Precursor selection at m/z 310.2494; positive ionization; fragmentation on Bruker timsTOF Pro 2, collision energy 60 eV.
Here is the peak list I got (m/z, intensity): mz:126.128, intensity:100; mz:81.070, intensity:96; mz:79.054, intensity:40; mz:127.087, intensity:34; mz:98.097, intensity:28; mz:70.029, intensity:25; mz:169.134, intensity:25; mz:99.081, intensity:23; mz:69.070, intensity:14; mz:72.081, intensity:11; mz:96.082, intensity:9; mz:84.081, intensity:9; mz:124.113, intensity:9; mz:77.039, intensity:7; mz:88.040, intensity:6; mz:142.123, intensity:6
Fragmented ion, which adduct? [M+H]+
What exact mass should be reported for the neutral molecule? 309.2416
Neutral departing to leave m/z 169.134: C8H15NO
Give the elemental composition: C17H31N3O2
Structure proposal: CCN1CCC(NC(=O)N2CCOC3(CCCC3)C2)CC1C
